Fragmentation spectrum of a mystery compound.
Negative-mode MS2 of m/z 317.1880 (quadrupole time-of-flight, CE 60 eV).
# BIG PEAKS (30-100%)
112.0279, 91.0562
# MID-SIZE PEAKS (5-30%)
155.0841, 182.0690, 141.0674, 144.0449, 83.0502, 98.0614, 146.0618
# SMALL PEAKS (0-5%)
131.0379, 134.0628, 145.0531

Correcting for [M-H]-, the parent compound comes out at 317.1880 + 1.0073 = 318.1953 Da.
Formula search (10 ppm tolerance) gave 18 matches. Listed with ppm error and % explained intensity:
C18H26N2O3 +2.9 ppm, 100%
C12H27N6O2P +6.2 ppm, 98%
C11H23FN8O2 +7.8 ppm, 98%
Candidate C18H26N2O3 preferred (+2.9 ppm, RDBE 7); candidates such as C12H27N6O2P achieve the same coverage only with more heteroatom kinds.
Assign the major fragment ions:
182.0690 C8H10N2O3-, loss of C10H15
155.0841 C7H11N2O2-, loss of C11H14O
144.0449 C9H6NO-, loss of C9H19NO2
141.0674 C6H9N2O2-, loss of C12H16O
98.0614 C5H8NO-, loss of C13H17NO2
91.0562 C7H7-, loss of C11H18N2O3
83.0502 C5H7O-, loss of C13H18N2O2
Here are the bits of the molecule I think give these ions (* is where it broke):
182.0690 *C(=O)NC(*)C(=O)NCC(O)C1CC1
144.0449 *C(*)NC(=O)c1ccccc1C
141.0674 *NC(=O)C(NC(*)=O)C(C)C
98.0614 *NCC(O)C1CC1
In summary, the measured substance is Cc1ccccc1C(=O)NC(C(=O)NCC(O)C1CC1)C(C)C, of composition C18H26N2O3.
